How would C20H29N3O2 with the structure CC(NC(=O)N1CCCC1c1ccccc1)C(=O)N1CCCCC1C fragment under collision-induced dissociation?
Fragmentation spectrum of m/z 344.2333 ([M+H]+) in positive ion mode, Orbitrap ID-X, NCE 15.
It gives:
large [above 30% of base peak]:
245.1286 [C14H17N2O2+]
medium [5-30%]:
217.1337 [C13H17N2O+],100.1117 [C6H14N+]
small [below 5%]:
174.0914 [C11H12NO+]
